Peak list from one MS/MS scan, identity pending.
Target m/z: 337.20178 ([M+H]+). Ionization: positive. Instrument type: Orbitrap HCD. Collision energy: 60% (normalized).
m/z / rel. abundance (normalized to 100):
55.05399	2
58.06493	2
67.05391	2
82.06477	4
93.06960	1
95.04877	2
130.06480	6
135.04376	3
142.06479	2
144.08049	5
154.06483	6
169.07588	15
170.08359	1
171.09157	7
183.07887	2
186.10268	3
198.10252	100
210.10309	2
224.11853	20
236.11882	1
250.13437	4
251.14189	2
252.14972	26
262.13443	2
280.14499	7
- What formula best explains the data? C20H24N4O
- Structure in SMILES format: Cc1ccccc1-c1ccc(N2CCC(C(=O)NC3CC3)CC2)nn1
